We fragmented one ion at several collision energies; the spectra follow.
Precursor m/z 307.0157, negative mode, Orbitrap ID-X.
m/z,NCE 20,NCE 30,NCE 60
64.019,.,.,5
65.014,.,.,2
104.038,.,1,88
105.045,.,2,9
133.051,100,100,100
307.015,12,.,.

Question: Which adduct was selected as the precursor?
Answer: [M-H]-
Question: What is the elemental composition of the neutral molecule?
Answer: C13H10Cl2N4O
Question: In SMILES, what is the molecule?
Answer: Oc1c(Cl)cc(Cl)cc1CNc1ccc2n[nH]nc2c1
